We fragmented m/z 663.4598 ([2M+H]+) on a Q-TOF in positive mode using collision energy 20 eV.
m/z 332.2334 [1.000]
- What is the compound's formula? C19H29N3O2
